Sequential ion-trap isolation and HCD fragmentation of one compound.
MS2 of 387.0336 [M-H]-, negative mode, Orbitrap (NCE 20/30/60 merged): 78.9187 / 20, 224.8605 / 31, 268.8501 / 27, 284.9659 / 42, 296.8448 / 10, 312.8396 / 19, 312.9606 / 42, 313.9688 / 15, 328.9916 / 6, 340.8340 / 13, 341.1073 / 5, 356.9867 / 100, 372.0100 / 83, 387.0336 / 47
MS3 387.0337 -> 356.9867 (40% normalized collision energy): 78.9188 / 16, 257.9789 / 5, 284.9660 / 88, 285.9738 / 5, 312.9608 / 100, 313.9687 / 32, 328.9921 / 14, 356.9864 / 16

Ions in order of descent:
C18H16BrN2O3- -(C2H6)-> C16H10BrN2O3-
1. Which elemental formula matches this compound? C18H17BrN2O3
2. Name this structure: SGC-GAK-1
3. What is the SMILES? COc1cc(Nc2ccnc3ccc(Br)cc23)cc(OC)c1OC
